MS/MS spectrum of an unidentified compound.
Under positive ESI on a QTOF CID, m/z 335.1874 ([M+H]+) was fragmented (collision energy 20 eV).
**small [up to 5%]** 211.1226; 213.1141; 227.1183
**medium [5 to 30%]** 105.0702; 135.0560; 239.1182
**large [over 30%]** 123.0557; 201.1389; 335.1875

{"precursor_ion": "C20H23N4O+", "fragments": "239.1182 C15H15N2O+; 135.0560 C7H7N2O+; 123.0557 C6H7N2O+; 105.0702 C8H9+", "formula": "C20H22N4O", "rdbe": "12", "smiles": "Cc1cccc(CN(Cc2ccccn2)C(=O)c2cnn(C)c2C)c1"}
